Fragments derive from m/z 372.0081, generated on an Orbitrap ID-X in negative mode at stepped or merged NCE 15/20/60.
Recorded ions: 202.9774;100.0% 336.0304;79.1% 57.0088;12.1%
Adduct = [M+Cl]-
Neutral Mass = 337.0385
Precursor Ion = C15H13Cl3N3O2-
Fragments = 336.0304 C15H12Cl2N3O2-; 57.0088 CHN2O-
Formula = C15H13Cl2N3O2
Groups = amide; urea; benzene ring; aryl chloride
Smiles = Clc1ccc(C(=O)NNC(=O)Nc2cccc(C)c2)cc1Cl
